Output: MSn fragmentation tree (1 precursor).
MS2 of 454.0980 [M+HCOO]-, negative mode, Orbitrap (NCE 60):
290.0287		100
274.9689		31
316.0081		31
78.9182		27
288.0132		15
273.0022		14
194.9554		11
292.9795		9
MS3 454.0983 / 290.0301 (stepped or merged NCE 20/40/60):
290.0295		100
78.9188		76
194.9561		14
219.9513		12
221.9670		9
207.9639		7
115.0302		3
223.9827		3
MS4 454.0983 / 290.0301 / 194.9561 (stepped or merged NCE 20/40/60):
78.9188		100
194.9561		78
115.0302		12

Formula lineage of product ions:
C19H25BrN3O5-, minus C6H12O5 gives C13H13BrN3-, minus C6H9N gives C7H4BrN2-
1. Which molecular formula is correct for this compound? C18H24BrN3O3
2. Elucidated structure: CC(C)(C)OC(=O)N1C2CCC(C2)C1C(=O)Nc1ccc(Br)cc1N
